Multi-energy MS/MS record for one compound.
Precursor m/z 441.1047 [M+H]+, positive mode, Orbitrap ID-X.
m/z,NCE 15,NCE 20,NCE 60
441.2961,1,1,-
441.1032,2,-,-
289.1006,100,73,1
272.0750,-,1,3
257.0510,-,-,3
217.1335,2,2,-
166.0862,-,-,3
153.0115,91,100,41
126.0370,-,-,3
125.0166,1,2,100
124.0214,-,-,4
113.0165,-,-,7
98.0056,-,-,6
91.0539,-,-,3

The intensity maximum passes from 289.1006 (C15H17N2O2S+) at low energy to 125.0166 (C5H5N2S+) at high energy.
Peak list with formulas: 289.1006 C15H17N2O2S+, 153.0115 C6H5N2OS+, 125.0166 C5H5N2S+
Anyone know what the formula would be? C21H20N4O3S2
Please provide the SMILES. COc1cccc(C2CC(c3cccs3)=NN2C(=O)CSc2ncccn2)c1OC
